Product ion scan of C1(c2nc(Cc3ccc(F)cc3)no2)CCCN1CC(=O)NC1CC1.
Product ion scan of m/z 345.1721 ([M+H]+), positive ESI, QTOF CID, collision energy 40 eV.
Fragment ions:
167.1186(100), 82.0652(56), 84.0810(12), 70.0654(8), 170.0381(5),
142.0433(4), 110.0966(3)
